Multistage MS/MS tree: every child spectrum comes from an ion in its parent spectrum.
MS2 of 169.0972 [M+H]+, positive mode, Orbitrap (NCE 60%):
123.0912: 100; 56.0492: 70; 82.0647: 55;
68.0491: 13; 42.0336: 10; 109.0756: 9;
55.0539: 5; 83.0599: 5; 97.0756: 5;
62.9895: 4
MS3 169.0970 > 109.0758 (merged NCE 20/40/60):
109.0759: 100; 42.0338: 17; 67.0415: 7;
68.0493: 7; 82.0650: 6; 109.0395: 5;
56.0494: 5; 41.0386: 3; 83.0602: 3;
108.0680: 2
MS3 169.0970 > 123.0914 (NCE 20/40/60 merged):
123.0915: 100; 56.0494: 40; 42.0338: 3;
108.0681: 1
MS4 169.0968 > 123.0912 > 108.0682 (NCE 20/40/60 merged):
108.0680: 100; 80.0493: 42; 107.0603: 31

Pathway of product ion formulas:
C8H13N2O2+ -(C2H4O2)-> C6H9N2+
C8H13N2O2+ -(CH2O2)-> C7H11N2+ -(CH3)-> C6H8N2+
{"formula": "C8H12N2O2", "smiles": "Cc1nn(C)c(C)c1CC(=O)O"}
